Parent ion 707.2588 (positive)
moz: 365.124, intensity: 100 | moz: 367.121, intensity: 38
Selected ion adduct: [2M+Na]+. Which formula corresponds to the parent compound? C16H23ClN2O4. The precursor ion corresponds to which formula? C32H46Cl2N4NaO8+. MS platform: Bruker timsTOF Pro 2. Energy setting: 40 eV. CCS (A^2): 271.8.
